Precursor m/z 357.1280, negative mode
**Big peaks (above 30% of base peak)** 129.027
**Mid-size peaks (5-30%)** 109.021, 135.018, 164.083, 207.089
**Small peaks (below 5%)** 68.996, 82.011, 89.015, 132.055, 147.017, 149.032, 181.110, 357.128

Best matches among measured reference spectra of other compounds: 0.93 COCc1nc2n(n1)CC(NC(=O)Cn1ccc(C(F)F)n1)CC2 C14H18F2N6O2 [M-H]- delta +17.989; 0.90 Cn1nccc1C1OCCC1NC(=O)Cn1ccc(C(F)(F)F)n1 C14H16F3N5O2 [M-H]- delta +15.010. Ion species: [M-H]-. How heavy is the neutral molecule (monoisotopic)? 358.1365. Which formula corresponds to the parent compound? C14H17F3N6O2. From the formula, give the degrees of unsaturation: 8. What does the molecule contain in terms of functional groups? amide; methoxy; pyrazole; trifluoromethyl. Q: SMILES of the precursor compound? n1(CC(=O)NC2CCc3nc(COC)nn3C2)ccc(C(F)(F)F)n1. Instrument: Bruker timsTOF Pro 2. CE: 40 eV. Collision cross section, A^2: 186.0.
